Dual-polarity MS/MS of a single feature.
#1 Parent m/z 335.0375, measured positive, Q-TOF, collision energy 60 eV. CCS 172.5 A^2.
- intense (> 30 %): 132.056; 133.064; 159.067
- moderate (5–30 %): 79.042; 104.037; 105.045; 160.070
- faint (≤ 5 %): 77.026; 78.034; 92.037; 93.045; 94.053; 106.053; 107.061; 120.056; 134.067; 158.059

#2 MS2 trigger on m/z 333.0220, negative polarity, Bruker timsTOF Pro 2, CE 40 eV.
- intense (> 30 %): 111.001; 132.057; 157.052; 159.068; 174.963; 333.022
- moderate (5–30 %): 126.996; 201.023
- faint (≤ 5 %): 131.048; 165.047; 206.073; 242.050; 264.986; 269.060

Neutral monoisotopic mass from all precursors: 334.0302 from 335.0375 as [M+H]+; 334.0293 from 333.0220 as [M-H]-.
Assigned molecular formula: C14H11ClN4O2S. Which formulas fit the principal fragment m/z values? from the [M-H]- precursor, 174.963 C6H4ClO2S-, 159.068 C8H7N4-, 157.052 C8H5N4-, 111.001 C6H4Cl-. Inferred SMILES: O=S(=O)(Nc1cnccc1-n1cccn1)c1cccc(Cl)c1.
